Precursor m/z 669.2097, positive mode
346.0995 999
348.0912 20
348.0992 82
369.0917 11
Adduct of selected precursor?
[2M+Na]+
Write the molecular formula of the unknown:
C18H17N3OS
Instrument:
Bruker timsTOF Pro 2
Which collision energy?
40 eV
Collision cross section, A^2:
243.0
